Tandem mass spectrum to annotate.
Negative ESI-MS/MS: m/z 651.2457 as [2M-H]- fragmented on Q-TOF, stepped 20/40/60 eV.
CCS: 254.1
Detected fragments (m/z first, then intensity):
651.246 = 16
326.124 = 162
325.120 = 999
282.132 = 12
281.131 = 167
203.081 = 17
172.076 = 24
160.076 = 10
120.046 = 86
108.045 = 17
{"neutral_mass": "326.1267", "precursor_ion": "C36H35N4O8-", "fragments": "325.120 C18H17N2O4-, 281.131 C17H17N2O2-, 120.046 C7H6NO-", "formula": "C18H18N2O4", "rdbe": "11", "groups": "carboxylic acid; amide; benzene ring; pyridine", "smiles": "O=C(O)c1cccc(C(=O)NC2CCCOC2c2ccncc2)c1"}
